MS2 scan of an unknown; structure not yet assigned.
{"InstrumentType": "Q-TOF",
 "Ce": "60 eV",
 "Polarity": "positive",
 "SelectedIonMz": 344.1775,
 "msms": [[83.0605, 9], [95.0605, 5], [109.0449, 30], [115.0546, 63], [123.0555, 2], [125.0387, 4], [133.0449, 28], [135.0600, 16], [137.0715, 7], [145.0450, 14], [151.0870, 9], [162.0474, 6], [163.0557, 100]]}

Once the [M+H]+ adduct is accounted for, M = 344.1775 - 1.0073 = 343.1702 Da.
Mass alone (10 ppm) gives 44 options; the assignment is C19H22FN3O2, error +1.8 ppm, RDBE 10.
Fragment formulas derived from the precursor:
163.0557 C10H8FO+, loss of C9H15N3O
135.0600 C9H8F+, loss of C10H15N3O2
133.0449 C9H6F+, loss of C10H17N3O2
115.0546 C9H7+, loss of C10H16FN3O2
109.0449 C7H6F+, loss of C12H17N3O2; fluorobenzyl
Observed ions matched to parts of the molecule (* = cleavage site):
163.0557 *Cc1oc2ccc(F)cc2c1C
Correct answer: Cc1c(CNCC2CCOC2c2ccnn2C)oc2ccc(F)cc12 with formula C19H22FN3O2
